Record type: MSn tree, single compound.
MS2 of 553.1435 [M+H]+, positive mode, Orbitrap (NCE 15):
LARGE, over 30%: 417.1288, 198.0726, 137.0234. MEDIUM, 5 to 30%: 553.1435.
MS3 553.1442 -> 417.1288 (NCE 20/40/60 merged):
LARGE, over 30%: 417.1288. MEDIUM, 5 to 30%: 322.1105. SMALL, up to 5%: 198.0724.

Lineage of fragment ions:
C28H24ClF2N4O4+ -(C7H4O3)-> C21H20ClF2N4O+
- What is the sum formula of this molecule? C28H23ClF2N4O4
- Proposed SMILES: Cc1cnc(Cl)nc1-c1ccc(N(Cc2ccc(CNC(=O)C(F)F)cc2)C(=O)c2ccc(O)cc2O)cc1
